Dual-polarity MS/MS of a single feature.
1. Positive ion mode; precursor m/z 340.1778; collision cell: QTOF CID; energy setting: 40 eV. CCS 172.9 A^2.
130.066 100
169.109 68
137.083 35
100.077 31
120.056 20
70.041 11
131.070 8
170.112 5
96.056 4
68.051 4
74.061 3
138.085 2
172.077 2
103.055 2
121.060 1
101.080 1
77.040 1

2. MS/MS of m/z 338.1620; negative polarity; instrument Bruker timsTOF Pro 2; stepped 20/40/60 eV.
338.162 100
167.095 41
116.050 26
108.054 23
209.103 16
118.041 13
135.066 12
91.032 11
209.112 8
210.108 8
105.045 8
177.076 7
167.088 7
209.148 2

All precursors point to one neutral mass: 339.1705 from 340.1778 as [M+H]+, 339.1693 from 338.1620 as [M-H]-.
Predicted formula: C18H21N5O2. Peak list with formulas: from the [M+H]+ precursor, 169.109 C7H13N4O+, 137.083 C6H9N4+, 130.066 C9H8N+, 120.056 C6H6N3+, 100.077 C5H10NO+. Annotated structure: COC1CC(c2ncn[nH]2)N(C(=O)CCc2c[nH]c3ccccc23)C1.
